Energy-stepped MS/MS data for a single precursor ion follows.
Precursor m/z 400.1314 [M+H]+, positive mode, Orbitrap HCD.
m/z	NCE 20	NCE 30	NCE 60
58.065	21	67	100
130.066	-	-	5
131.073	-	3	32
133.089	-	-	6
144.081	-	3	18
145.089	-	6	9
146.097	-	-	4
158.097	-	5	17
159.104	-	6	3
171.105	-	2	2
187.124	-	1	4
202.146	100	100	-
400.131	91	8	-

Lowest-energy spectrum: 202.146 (C13H18N2+) on top. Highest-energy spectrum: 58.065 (C3H8N+) on top.
{"fragments": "202.146 C13H18N2+, 158.097 C11H12N+, 144.081 C10H10N+, 131.073 C9H9N+, 58.065 C3H8N+", "formula": "C18H20F3N3O2S", "smiles": "C1CC2C(CN1C)c1cc(C)ccc1N2S(=O)(=O)c1c[nH]c(C(F)(F)F)c1"}
